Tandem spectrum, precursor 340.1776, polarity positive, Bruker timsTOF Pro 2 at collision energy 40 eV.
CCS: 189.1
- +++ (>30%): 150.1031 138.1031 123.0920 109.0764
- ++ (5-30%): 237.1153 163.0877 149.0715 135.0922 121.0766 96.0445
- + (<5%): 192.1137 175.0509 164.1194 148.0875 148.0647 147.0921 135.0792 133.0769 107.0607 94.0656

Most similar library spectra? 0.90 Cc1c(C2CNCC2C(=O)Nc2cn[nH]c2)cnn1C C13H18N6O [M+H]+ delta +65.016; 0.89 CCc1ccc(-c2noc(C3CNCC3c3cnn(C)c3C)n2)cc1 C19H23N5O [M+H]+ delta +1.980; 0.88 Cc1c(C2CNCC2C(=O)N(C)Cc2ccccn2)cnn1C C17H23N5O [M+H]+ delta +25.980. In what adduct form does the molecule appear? [M+H]+. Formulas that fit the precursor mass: C10H23ClFN9O (+1.5 ppm), C9H23FN9O2P (+2.0 ppm), C18H21N5O2 (+2.4 ppm), C15H31ClNO3P (-7.9 ppm), C12H26ClN5O4 (+8.8 ppm); 33 CHNOPSFCl formulas within 10 ppm. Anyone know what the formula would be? C18H21N5O2. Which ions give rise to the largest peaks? 163.0877 C9H11N2O+; 150.1031 C8H12N3+; 149.0715 C8H9N2O+; 138.1031 C7H12N3+; 135.0922 C8H11N2+; 123.0920 C7H11N2+; 121.0766 C7H9N2+; 109.0764 C6H9N2+. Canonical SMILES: COc1ccccc1-c1noc(C2CNCC2c2cnn(C)c2C)n1. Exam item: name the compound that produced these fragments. rac-5-[(3R,4S)-4-(1,5-dimethyl-1H-pyrazol-4-yl)pyrrolidin-3-yl]-3-(2-methoxyphenyl)-1,2,4-oxadiazole.
